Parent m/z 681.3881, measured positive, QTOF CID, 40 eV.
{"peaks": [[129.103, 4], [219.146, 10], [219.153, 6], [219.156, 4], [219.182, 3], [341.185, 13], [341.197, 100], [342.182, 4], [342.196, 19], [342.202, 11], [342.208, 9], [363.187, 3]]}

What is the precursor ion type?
[2M+H]+
Give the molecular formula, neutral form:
C19H24N4O2
Structure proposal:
Cc1cc(CC(=O)N2CC3OCCN(Cc4ccccc4)C3C2)n[nH]1
